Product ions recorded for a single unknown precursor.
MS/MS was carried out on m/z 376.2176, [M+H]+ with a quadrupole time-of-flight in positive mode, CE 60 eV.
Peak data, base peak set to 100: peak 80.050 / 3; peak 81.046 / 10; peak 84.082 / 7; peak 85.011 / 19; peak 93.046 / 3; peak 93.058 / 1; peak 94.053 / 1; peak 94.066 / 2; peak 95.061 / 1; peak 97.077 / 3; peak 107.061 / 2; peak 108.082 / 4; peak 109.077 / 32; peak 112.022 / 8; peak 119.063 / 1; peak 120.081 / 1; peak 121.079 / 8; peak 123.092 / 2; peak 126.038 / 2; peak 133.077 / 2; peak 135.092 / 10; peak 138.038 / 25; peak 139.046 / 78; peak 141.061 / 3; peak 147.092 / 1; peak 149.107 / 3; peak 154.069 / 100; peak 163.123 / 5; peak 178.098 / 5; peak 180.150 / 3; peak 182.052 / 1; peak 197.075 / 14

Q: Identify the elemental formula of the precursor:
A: C19H30N5OS+
Q: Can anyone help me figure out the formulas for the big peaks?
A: 197.075 C9H13N2OS+; 154.069 C8H12NS+; 139.046 C7H9NS+; 138.038 C7H8NS+; 109.077 C6H9N2+
Q: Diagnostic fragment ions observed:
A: 84.082 = tetrahydropyridinium (piperidine type)
Q: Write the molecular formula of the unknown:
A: C19H29N5OS
Q: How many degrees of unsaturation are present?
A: 8
Q: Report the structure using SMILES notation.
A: CCn1cc(C2CCN(C(=O)NCCc3csc(C(C)C)n3)CC2)cn1
